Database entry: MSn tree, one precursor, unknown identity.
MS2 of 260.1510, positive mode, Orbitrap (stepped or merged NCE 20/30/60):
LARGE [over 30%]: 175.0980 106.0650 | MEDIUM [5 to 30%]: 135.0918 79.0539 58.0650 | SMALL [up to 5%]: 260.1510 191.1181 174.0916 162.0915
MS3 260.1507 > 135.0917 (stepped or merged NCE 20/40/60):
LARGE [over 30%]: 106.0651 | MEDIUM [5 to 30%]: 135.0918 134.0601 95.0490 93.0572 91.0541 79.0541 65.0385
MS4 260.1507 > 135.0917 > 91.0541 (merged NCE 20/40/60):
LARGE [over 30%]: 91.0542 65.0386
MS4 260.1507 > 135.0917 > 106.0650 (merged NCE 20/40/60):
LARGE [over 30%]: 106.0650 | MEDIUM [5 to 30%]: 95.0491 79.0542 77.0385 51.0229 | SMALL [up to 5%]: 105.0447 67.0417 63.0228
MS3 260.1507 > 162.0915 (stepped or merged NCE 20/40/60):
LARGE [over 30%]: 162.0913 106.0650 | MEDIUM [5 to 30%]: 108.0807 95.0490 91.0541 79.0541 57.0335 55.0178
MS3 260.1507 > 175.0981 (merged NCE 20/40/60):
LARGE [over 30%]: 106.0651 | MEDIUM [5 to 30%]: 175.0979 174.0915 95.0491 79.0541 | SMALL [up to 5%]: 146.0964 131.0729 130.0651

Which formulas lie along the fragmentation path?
C13H18N5O+ -(C5H7N3O)-> C8H11N2+ -(CH4N2)-> C7H7+
C13H18N5O+ -(C5H7N3O)-> C8H11N2+ -(CH3N)-> C7H8N+
C13H18N5O+ -(C3H6N4)-> C10H12NO+
C13H18N5O+ -(C4H7NO)-> C9H11N4+
1. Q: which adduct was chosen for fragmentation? [M+H]+
2. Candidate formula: C13H17N5O
3. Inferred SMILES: CC(CN)C(=O)Nc1cccc(Cn2cncn2)c1
